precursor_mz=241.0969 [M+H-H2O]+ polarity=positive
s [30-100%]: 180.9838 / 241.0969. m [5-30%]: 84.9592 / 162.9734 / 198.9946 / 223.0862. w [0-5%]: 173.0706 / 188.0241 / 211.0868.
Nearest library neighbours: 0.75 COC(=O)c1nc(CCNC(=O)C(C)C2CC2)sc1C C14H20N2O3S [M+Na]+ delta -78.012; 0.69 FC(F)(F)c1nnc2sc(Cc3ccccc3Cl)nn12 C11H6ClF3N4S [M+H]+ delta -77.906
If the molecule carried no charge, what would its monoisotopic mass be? 258.1004
Which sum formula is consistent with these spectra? C14H14N2O3
Peak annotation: 223.0862 C14H11N2O+, 211.0868 C13H11N2O+, 173.0706 C10H9N2O+
Please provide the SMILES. O=C(O)C1CCOC1c1nccn1-c1ccccc1
Instrument: Orbitrap ID-X
Which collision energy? 20% (normalized)
